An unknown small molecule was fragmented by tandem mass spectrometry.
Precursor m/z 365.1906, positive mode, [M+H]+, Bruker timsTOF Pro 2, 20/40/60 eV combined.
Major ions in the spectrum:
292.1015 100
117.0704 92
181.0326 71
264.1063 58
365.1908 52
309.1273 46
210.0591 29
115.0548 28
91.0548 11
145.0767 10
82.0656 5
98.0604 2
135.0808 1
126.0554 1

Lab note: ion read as [M+H]+, so M = 365.1906 - 1.0073 = 364.1833 Da.
Taking C19H28N2O3S from the 53 candidates at 10 ppm (+3.5 ppm error, RDBE 7).
Annotated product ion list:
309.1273 C15H21N2O3S+, loss of butene (C4H8)
292.1015 C15H18NO3S+, loss of C4H11N
264.1063 C14H18NO2S+, loss of C5H11NO
181.0326 C9H9O2S+, loss of C10H20N2O
117.0704 C9H9+, loss of C10H20N2O3S
For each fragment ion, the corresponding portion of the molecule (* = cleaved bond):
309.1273 *NC(=O)C1CCN(S(=O)(=O)c2ccc3c(c2)CCC3)CC1
292.1015 *C(=O)C1CCN(S(=O)(=O)c2ccc3c(c2)CCC3)CC1
264.1063 *C1CCN(S(=O)(=O)c2ccc3c(c2)CCC3)CC1
181.0326 *S(=O)(=O)c1ccc2c(c1)CCC2
This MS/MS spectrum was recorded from CC(C)(C)NC(=O)C1CCN(S(=O)(=O)c2ccc3c(c2)CCC3)CC1, which has the formula C19H28N2O3S.
